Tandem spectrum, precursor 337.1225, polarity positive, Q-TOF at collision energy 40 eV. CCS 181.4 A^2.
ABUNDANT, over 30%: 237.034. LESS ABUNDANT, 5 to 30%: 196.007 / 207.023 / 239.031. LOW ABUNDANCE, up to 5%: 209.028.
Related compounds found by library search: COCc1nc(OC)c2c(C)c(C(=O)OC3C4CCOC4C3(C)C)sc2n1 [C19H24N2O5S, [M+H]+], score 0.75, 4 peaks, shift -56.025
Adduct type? [M+H]+
What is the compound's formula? C16H20N2O4S
Interpreted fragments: 237.034 C10H9N2O3S+, 207.023 C9H7N2O2S+
SMILES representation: COCc1nc(OC)c2c(C)c(C(=O)OC3CCCC3)sc2n1
